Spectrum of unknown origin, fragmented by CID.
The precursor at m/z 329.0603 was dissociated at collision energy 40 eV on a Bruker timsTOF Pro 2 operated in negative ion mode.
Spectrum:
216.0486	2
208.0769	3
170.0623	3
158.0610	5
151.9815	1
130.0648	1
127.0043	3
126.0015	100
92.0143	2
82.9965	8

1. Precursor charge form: [M-H]-
2. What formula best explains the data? C16H14N2O4S
3. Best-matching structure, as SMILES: NC(=O)c1ccc(C(=O)N2Cc3ccccc3CC2C(=O)O)s1
